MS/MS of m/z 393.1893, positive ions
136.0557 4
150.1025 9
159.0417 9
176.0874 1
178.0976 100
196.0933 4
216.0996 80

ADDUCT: [M+H]+
CANDIDATE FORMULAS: C20H23F3N4O (-0.9 ppm), C16H30FN4O2PS (+2.3 ppm), C13H20F4N10 (+3.0 ppm), C21H28O7 (-3.8 ppm), C17H24F4N4O2 (-3.9 ppm); 45 CHNOPSFCl formulas within 5 ppm
FORMULA: C20H23F3N4O
PRECURSOR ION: C20H24F3N4O+
FRAGMENTS: 216.0996 C11H13F3N+; 196.0933 C11H12F2N+; 178.0976 C9H12N3O+; 159.0417 C8H6F3+; 150.1025 C8H12N3+
SMILES: NCC1CCCn2ncc(C(=O)N(Cc3ccccc3C(F)(F)F)C3CC3)c21
INSTRUMENT: Orbitrap ID-X
COLLISION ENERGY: NCE 30%
